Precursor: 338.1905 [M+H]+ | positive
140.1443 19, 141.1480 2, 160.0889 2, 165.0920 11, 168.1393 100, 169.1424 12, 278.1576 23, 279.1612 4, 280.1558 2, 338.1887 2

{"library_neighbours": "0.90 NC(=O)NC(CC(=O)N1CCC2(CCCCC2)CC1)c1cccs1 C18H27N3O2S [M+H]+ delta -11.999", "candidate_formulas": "C14H25F6NO (-2.4 ppm), C17H27N3O2S (+2.4 ppm), C15H29FNO4P (+4.2 ppm), C12H28ClN7S (+5.0 ppm), C10H24FN9OS (+7.0 ppm); 30 CHNOPSFCl formulas within 10 ppm", "formula": "C17H27N3O2S", "fragments": "278.1576 C16H24NOS+, 168.1393 C10H18NO+, 140.1443 C9H18N+", "smiles": "CCCC1CCCN(C(=O)CC(NC(N)=O)c2cccs2)CC1", "instrument": "Bruker timsTOF Pro 2", "collision_energy": "20 eV", "ccs": "183.7"}
